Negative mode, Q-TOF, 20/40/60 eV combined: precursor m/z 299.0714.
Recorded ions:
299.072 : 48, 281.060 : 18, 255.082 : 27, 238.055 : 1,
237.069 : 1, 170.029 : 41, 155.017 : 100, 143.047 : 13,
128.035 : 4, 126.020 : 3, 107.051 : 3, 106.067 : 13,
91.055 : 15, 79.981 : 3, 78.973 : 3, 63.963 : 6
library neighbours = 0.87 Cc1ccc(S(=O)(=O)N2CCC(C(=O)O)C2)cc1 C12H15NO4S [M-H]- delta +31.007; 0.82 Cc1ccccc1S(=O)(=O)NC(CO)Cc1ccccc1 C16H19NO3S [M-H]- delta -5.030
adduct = [M-H]-
formula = C12H16N2O5S
rdbe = 6
smiles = Cc1ccc(S(=O)(=O)NC(CCC(N)=O)C(=O)O)cc1
